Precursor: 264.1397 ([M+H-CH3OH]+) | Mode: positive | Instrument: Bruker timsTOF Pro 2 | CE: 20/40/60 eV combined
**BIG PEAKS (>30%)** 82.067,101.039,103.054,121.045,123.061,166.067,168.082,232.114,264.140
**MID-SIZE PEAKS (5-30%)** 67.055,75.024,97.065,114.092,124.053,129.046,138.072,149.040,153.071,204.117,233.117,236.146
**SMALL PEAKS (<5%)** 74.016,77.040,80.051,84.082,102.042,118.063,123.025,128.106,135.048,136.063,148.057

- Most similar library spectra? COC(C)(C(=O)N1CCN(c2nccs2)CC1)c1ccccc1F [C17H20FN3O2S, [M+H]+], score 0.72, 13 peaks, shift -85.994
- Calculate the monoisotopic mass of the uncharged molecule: 295.1584
- Formula: C16H22FNO3
- Annotated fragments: 232.114 C14H15FNO+; 166.067 C9H9FNO+; 121.045 C8H6F+
- Ring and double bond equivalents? 6
- Functional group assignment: amide; methoxy; benzene ring; aryl fluoride
- Report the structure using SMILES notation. c1ccc(F)c(C(C)(OC)C(=O)NC2CCCC2OC)c1
